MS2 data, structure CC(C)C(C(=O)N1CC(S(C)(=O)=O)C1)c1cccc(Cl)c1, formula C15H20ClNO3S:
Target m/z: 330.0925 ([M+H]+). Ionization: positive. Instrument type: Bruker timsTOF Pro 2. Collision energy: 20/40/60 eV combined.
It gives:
m/z 89.0386(6) C7H5+ / 103.0545(4) / 125.0157(100) C7H6Cl+ / 136.0431(41) C4H10NO2S+ / 139.0314(7) / 167.0625(33) C10H12Cl+ / 330.0925(10) C15H21ClNO3S+.
Collision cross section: 175.7
